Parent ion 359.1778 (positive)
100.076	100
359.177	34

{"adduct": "[M+H]+", "formula": "C20H23FN2O3", "diagnostic_ions": "100.076 = methylene-morpholinium", "smiles": "Cc1cc(OCc2cccc(F)c2)ccc1NC(=O)C1COCCN1C", "instrument": "Bruker timsTOF Pro 2", "collision_energy": "20 eV", "ccs": "186.9"}
